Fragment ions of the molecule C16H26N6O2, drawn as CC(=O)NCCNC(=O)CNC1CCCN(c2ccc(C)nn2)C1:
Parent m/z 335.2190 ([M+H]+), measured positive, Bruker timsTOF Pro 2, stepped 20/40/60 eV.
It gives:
95.061 2 C5H7N2+
107.061 2 C6H7N2+
122.072 19 C6H8N3+
134.072 8 C7H8N3+
148.088 23 C8H10N3+
176.119 100 C10H14N3+
205.146 6 C11H17N4+
335.220 81 C16H27N6O2+
